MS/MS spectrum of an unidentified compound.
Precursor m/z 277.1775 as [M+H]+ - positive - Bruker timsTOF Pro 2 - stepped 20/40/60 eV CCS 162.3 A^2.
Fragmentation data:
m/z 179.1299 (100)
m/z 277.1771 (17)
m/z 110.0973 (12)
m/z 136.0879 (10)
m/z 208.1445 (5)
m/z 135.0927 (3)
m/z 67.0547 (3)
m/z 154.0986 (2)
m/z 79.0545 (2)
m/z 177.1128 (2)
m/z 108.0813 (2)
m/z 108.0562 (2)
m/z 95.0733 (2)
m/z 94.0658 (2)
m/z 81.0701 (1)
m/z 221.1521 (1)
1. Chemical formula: C13H20N6O
2. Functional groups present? tertiary amine, piperidine
3. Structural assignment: CCc1nc(CN2CCCC(Cn3cncn3)C2)no1
4. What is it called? 1-[(5-ethyl-1,2,4-oxadiazol-3-yl)methyl]-3-[(1H-1,2,4-triazol-1-yl)methyl]piperidine
